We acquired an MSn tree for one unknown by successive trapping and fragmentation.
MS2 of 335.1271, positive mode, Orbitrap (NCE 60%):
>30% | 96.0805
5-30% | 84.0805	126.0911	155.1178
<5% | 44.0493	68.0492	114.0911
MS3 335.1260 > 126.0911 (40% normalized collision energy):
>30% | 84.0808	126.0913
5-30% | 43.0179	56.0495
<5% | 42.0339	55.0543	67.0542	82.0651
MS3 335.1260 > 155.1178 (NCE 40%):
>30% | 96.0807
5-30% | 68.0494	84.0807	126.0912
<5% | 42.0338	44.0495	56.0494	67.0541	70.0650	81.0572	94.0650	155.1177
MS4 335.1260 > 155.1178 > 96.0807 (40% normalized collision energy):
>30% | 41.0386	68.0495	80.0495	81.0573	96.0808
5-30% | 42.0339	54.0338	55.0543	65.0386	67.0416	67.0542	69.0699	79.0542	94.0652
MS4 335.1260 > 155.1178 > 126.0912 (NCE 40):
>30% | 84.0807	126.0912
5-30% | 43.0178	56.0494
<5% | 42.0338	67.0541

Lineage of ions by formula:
C16H20ClN4O2+ -(C9H8ClN3O)-> C7H12NO+
C16H20ClN4O2+ -(C8H5ClN2O)-> C8H15N2O+ -(C2H5NO)-> C6H10N+
C16H20ClN4O2+ -(C8H5ClN2O)-> C8H15N2O+ -(CH3N)-> C7H12NO+
{"adduct": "[M+H]+", "formula": "C16H19ClN4O2", "smiles": "CC(=O)NC1CCCN(Cc2nc(-c3ccc(Cl)cc3)no2)C1"}
